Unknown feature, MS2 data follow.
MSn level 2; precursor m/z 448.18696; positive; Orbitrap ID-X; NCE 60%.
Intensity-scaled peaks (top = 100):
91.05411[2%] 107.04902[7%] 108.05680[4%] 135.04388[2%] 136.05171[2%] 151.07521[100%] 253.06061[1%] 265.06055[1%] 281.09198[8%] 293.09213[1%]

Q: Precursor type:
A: [M+H]+
Q: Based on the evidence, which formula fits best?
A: C25H25N3O5
Q: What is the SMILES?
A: c12cc(NC(=O)NCc3ccc(OC)c(OC)c3)ccc1Oc1ccccc1N(CC)C2=O
